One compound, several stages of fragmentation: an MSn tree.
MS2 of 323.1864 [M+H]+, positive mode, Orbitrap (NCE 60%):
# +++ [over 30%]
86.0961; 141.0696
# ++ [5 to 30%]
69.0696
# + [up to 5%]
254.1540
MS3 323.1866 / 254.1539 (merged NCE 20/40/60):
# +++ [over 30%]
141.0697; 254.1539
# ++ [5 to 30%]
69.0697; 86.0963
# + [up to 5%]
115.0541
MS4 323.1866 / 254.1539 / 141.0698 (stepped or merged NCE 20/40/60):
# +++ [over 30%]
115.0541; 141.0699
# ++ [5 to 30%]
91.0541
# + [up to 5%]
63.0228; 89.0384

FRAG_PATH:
C19H23N4O+, minus C2H3N3 gives C17H20NO+, minus C6H11NO gives C11H9+
Q: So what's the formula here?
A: C19H22N4O
Q: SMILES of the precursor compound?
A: CC(C)C(Cn1ccnn1)NC(=O)Cc1cccc2ccccc12
